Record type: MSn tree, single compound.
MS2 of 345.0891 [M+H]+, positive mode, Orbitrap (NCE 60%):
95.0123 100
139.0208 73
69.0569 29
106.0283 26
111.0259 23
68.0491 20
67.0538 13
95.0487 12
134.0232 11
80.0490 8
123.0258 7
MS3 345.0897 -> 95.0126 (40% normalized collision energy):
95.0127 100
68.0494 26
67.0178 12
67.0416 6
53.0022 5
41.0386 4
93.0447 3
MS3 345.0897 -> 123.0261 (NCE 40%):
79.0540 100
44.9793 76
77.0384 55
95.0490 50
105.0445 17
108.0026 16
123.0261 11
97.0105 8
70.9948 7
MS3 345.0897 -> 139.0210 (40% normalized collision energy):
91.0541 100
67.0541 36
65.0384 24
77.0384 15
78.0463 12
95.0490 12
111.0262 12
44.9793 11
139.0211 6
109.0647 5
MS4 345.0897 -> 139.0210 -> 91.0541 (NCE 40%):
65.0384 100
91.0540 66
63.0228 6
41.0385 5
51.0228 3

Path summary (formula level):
C17H17N2O4S+ -(C10H10N2O3)-> C7H7OS+ -(OS)-> C7H7+
formula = C17H16N2O4S
smiles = Cc1ccc(S(=O)(=O)c2nc(-c3ccco3)oc2NC2CC2)cc1
